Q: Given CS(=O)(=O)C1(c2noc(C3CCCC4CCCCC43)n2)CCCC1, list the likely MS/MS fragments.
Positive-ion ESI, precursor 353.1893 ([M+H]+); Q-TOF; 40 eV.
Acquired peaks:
# peak_mz;I;Ion
67.055;0.23;C5H7+
79.054;0.03;C6H7+
81.070;0.69;C6H9+
95.086;0.35;C7H11+
109.076;0.60;C6H9N2+
137.071;0.03;C7H9N2O+
137.133;0.33;C10H17+
273.197;1.00;C17H25N2O+
CCS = 182.5
